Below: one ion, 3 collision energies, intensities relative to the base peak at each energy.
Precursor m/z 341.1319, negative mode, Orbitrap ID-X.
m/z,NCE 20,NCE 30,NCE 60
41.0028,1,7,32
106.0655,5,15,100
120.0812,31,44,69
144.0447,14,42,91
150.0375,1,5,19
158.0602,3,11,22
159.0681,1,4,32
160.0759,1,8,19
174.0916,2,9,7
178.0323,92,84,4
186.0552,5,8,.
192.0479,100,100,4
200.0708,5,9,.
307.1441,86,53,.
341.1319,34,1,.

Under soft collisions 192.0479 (C10H10NOS-) leads; under hard collisions 106.0655 (C7H8N-) leads.
What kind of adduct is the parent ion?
[M-H]-
What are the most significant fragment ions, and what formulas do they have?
192.0479 C10H10NOS-; 178.0323 C9H8NOS-; 160.0759 C10H10NO-; 150.0375 C8H8NS-; 144.0447 C9H6NO-; 120.0812 C8H10N-; 106.0655 C7H8N-; 41.0028 C2HO-
Determine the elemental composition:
C19H22N2O2S
Any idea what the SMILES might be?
CCc1ccccc1NC(=O)CSCC(=O)Nc1ccc(C)cc1
